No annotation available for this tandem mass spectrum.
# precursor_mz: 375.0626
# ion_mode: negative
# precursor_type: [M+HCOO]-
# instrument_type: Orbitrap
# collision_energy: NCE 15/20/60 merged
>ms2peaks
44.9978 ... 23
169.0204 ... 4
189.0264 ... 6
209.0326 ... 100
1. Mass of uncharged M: 330.0650
2. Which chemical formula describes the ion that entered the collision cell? C15H14F3N2O4S-
3. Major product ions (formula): 209.0326 C10H4F3N2-, 189.0264 C10H3F2N2-, 169.0204 C10H2FN2-
4. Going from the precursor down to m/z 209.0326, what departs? C5H10O4S
5. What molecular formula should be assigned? C14H13F3N2O2S
6. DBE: 8
7. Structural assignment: CC(CS(C)(=O)=O)n1ccc2c(C(F)(F)F)c(C#N)ccc21
